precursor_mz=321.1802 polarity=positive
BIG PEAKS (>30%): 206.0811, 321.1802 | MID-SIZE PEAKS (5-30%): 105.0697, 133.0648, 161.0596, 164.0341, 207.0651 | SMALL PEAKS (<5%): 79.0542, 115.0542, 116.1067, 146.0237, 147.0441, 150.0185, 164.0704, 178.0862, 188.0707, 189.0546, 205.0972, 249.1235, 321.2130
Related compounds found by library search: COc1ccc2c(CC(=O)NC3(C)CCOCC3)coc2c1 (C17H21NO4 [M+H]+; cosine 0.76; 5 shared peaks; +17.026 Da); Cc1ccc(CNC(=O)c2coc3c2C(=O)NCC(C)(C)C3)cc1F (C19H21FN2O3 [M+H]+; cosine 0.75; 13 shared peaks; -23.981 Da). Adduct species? [M+H]+. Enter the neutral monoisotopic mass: 320.1736. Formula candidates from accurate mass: C11H25N6O3P (+1.1 ppm), C17H24N2O4 (-2.1 ppm), C17H27ClF2O (+3.4 ppm), C16H27F2O2P (+3.9 ppm); 12 CHNOPSFCl formulas within 5 ppm. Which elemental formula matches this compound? C17H24N2O4. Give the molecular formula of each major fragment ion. 207.0651 C11H11O4+; 206.0811 C11H12NO3+; 161.0596 C10H9O2+; 133.0648 C9H9O+; 105.0697 C8H9+. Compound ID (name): 7,7-dimethyl-3-(5-methyl-1,4-oxazepane-4-carbonyl)-4H,5H,6H,7H,8H-furo[3,2-c]azepin-4-one. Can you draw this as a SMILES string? CC1CCOCCN1C(=O)c1coc2c1C(=O)NCC(C)(C)C2. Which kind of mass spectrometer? Orbitrap ID-X. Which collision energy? stepped or merged NCE 20/45/60.
